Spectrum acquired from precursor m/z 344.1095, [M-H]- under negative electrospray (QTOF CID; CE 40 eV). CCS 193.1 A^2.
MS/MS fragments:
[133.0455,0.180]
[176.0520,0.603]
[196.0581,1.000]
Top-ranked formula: C19H17F2NO3. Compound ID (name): 3-{[2-(2,3-difluorophenyl)cyclopropyl]formamido}-2-phenylpropanoic acid. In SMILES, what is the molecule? O=C(O)C(CNC(=O)C1CC1c1cccc(F)c1F)c1ccccc1.
